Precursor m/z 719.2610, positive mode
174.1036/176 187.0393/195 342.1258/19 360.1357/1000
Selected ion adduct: [2M+H]+. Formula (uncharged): C21H17N3O3. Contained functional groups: amide; benzene ring; imidazole. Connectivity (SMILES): Cc1ccc(-c2ncc[nH]2)cc1NC(=O)c1c(C)c2ccccc2oc1=O. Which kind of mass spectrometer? Bruker timsTOF Pro 2. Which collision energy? stepped 20/40/60 eV. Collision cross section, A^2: 251.9.
